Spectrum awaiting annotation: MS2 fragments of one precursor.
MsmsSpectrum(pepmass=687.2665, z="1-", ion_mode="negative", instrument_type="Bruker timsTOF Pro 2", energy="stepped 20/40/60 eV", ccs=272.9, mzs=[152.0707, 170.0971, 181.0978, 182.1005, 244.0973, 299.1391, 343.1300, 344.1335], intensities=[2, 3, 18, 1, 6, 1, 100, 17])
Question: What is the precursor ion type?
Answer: [2M-H]-
Question: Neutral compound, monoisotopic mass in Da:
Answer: 344.1372
Question: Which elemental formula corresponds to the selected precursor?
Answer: C36H39N4O10-
Question: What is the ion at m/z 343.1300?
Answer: C18H19N2O5-
Question: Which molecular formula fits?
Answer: C18H20N2O5
Question: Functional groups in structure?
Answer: carboxylic acid; amide; benzene ring
Question: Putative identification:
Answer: 4-({[4-(3-methyl-1,2-oxazol-5-yl)oxan-4-yl]carbamoyl}methyl)benzoic acid
Question: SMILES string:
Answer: Cc1cc(C2(NC(=O)Cc3ccc(C(=O)O)cc3)CCOCC2)on1
